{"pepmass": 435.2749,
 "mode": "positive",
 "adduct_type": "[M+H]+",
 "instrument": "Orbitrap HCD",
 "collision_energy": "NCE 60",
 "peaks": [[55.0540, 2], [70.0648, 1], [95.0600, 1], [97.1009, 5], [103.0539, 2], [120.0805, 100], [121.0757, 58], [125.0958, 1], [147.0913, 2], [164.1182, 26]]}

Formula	C26H34N4O2
Groups	amide; aniline nitrogen; benzene ring; pyridine; piperazine
Smiles	O=C(CC1CCCCC1)NC(Cc1ccccc1)C(=O)N1CCN(c2ccccn2)CC1
Name	2-CYCLOHEXYL-N-{1-OXO-3-PHENYL-1-[4-(PYRIDIN-2-YL)PIPERAZIN-1-YL]PROPAN-2-YL}ACETAMIDE
